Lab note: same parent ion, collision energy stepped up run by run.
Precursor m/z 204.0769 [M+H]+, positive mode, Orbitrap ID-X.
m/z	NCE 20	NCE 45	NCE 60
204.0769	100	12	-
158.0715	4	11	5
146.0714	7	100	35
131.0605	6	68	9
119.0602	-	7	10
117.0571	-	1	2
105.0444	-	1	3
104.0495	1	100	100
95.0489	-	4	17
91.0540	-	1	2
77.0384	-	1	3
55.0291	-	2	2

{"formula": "C10H9N3O2", "smiles": "c1ccccc1-c1ncn(CC(=O)O)n1"}
